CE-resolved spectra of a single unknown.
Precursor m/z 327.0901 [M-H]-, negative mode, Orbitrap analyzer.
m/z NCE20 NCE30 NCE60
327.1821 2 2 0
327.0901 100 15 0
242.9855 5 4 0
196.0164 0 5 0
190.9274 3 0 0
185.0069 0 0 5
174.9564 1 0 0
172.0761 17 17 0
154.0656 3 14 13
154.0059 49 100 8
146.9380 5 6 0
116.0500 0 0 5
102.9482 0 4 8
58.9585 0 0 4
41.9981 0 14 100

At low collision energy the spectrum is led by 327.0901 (C18H16ClN2O2-); at high energy, 41.9981 (CNO-) takes over.
Fragments: 172.0761 C11H10NO-; 154.0656 C11H8N-; 154.0059 C7H5ClNO-; 41.9981 CNO-
Formula: C18H17ClN2O2
Smiles: c1(Cl)ccc(C(=O)NC(CO)Cc2c[nH]c3ccccc23)cc1
